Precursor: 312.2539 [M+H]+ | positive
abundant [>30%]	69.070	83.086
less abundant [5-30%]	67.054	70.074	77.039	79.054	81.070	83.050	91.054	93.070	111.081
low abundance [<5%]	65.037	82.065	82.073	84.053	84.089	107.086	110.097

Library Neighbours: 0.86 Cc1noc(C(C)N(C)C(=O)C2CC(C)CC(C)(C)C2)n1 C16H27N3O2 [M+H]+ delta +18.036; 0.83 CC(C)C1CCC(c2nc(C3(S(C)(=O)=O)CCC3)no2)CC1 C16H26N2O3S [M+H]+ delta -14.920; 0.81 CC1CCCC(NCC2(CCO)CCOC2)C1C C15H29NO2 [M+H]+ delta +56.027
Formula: C18H33NO3
Precursor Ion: C18H34NO3+
Fragments: 83.086 C6H11+, 81.070 C6H9+, 69.070 C5H9+
Rdbe: 3
Smiles: COCC(NC(=O)C1CC(C)CC(C)(C)C1)C1CCOCC1
Instrument: Bruker timsTOF Pro 2
Collision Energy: 60 eV
Ccs: 179.8
